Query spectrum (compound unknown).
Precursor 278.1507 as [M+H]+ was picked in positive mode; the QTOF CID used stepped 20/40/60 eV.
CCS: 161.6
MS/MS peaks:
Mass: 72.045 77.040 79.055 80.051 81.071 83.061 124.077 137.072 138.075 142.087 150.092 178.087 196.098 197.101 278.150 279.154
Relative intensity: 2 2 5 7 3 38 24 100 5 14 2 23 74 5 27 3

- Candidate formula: C14H19N3O3
- Predicted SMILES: Cc1cnn(CCC(=O)N2C3CCC2C(C(=O)O)C3)c1
